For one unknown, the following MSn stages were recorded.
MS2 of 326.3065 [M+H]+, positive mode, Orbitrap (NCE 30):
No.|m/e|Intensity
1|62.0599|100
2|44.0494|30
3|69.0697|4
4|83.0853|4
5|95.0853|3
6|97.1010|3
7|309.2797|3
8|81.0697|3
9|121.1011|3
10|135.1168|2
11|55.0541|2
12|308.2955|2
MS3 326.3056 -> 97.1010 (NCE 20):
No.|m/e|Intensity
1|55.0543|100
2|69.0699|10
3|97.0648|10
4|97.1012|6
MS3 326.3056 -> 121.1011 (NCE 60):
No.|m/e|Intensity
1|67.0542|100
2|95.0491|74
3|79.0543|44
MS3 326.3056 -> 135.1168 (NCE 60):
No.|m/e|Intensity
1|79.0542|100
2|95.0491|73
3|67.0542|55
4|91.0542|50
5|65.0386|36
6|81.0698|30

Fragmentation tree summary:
C20H40NO2+ -(C13H27NO2)-> C7H13+
C20H40NO2+ -(C11H27NO2)-> C9H13+
C20H40NO2+ -(C10H25NO2)-> C10H15+
1. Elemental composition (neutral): C20H39NO2
2. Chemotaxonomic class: Organic nitrogen compounds > Organonitrogen compounds > Amines
3. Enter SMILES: CCCCCCCCC=CCCCCCCCC(=O)NCCO
4. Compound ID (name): n-oleoylethanolamine
